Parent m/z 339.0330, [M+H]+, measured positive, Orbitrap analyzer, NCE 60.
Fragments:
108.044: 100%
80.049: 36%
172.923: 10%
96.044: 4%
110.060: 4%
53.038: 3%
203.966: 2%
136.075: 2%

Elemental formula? C14H15BrN2O3. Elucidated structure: CCOc1ncccc1CN(C)C(=O)c1ccc(Br)o1. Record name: 5-BROMO-N-[(2-ETHOXYPYRIDIN-3-YL)METHYL]-N-METHYLFURAN-2-CARBOXAMIDE.
